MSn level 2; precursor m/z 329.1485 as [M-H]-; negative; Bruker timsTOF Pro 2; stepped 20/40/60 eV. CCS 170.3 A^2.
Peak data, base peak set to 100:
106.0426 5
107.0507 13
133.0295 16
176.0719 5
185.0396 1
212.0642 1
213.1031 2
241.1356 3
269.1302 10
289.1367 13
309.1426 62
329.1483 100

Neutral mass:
330.1555
What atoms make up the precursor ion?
C16H20F3N2O2-
Major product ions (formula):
309.1426 C16H19F2N2O2-; 289.1367 C16H18FN2O2-; 133.0295 C8H5O2-
Formula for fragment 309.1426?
C16H19F2N2O2-
Which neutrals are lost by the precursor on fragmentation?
FH (hydrogen fluoride) to 309.1426
Formula:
C16H21F3N2O2
Unsaturation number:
6
Groups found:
amide; phenol; tertiary amine; benzene ring; trifluoromethyl
SMILES:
CC1CN(CC(F)(F)F)CCN(C(=O)Cc2cccc(O)c2)C1
Common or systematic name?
2-(3-hydroxyphenyl)-1-[6-methyl-4-(2,2,2-trifluoroethyl)-1,4-diazepan-1-yl]ethan-1-one
